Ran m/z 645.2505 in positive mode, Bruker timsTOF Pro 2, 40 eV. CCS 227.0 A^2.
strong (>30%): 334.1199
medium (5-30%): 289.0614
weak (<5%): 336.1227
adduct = [2M+Na]+
neutral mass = 311.1304
formula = C14H21N3O3S
groups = lactam; sulfonamide; benzene ring
name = 1-[(4-{[(dimethylsulfamoyl)amino]methyl}phenyl)methyl]pyrrolidin-2-one
smiles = c1cc(CN2CCCC2=O)ccc1CNS(=O)(=O)N(C)C
